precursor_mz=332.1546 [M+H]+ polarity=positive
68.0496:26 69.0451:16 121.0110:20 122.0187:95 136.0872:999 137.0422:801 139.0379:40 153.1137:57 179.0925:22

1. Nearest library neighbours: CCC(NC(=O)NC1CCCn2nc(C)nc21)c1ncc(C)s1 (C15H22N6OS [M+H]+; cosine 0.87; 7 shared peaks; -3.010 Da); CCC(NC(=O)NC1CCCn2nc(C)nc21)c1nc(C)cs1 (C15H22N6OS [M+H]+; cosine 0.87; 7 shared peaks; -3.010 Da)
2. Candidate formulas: C16H21N5OS (+1.9 ppm), C15H26ClN3OS (-3.6 ppm), C14H23FN3O3P (+3.7 ppm), C18H19F2N3O (-6.9 ppm), C8H20ClF2N9O (+7.8 ppm); 42 CHNOPSFCl formulas within 10 ppm
3. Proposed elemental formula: C16H21N5OS
4. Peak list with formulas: 137.0422 C8H9S+, 136.0872 C7H10N3+, 122.0187 C7H6S+
5. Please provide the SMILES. CSc1ccc(CNC(=O)NC2CCCn3nc(C)nc32)cc1
6. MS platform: Bruker timsTOF Pro 2
7. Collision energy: 40 eV
8. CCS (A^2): 178.5
